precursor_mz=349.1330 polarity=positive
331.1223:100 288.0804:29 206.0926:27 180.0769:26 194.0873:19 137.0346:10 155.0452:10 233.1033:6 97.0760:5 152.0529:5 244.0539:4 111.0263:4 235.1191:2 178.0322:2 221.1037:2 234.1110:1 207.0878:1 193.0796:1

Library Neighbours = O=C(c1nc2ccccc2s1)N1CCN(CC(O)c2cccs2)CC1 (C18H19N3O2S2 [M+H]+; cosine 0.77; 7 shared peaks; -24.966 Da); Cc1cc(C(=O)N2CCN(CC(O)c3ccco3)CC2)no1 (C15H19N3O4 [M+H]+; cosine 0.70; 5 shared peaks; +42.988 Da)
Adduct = [M+H]+
Neutral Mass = 348.1256
Candidate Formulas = C10H19F3N4O6 (+0.2 ppm), C16H20N4O3S (+0.3 ppm), C17H26Cl2O3 (-0.5 ppm); 45 CHNOPSFCl formulas within 5 ppm
Formula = C16H20N4O3S
Fragments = 331.1223 C16H19N4O2S+, 288.0804 C14H14N3O2S+, 206.0926 C10H12N3O2+
Neutral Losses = H2O (water) to 331.1223
Smiles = Cn1nc(C(=O)N2CCN(CC(O)c3cccs3)CC2)ccc1=O
Instrument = Orbitrap ID-X
Collision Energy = 30% (normalized)
